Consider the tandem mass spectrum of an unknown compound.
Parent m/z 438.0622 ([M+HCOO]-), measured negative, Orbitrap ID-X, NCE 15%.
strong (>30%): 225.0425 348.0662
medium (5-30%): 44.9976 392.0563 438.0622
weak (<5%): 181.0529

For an [M+HCOO]- ion, the uncharged species has mass 438.0622 - 44.9982 = 393.0640 Da.
88 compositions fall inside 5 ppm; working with C18H17Cl2N3O3 (-1.8 ppm; RDBE 11).
Formulas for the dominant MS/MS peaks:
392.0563 C18H16Cl2N3O3-, loss of formic acid from the adduct (CH2O2)
348.0662 C17H16Cl2N3O-, loss of C2H2O4
225.0425 C10H10ClN2O2-, loss of C9H8ClNO3
44.9976 CHO2-, loss of C18H17Cl2N3O3
Likely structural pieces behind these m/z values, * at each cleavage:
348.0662 *C(CNC(=O)NCc1ccc(Cl)cc1)CN(*)c1ccc(Cl)cc1
225.0425 *NCC1CN(c2ccc(Cl)cc2)C(=O)O1
These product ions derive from O=C(NCc1ccc(Cl)cc1)NCC1CN(c2ccc(Cl)cc2)C(=O)O1, molecular formula C18H17Cl2N3O3.
